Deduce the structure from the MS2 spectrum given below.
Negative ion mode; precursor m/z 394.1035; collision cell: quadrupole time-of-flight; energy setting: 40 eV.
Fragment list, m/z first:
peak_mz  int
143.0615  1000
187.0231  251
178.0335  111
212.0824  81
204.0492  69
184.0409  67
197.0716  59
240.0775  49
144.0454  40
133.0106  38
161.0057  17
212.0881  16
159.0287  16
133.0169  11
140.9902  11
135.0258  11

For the [M-H]- case the neutral comes to 394.1035 + 1.0073 = 395.1108 Da.
At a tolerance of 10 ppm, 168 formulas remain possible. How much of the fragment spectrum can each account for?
C14H18N7O5P +0.2 ppm, 100%
C21H18FN3O2S +1.0 ppm, 100%
C18H19F2N3O3S -1.9 ppm, 100%
Coverage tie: C21H18FN3O2S and C14H18N7O5P. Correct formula C21H18FN3O2S, mass error +1.0 ppm, RDBE 14.
Major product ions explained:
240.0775 C13H10N3O2-, loss of C8H7FS
212.0824 C12H10N3O-, loss of C9H7FOS
204.0492 C11H10NOS-, loss of C10H7FN2O
197.0716 C12H9N2O-, loss of C9H8FNOS
184.0409 C11H6NO2-, loss of C10H11FN2S
178.0335 C9H8NOS-, loss of C12H9FN2O
143.0615 C9H7N2-, loss of C12H10FNO2S
Observed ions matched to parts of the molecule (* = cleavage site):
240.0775 *CC(NC(*)=O)C(=O)Nc1ccc2ccccc2n1
212.0824 *CC(N*)C(=O)Nc1ccc2ccccc2n1
204.0492 *c1ccccc1CC1SCC(*)NC1=O
197.0716 *CC(*)C(=O)Nc1ccc2ccccc2n1
Result: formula C21H18FN3O2S, SMILES O=C(Nc1ccc2ccccc2n1)C1CSC(Cc2ccccc2F)C(=O)N1
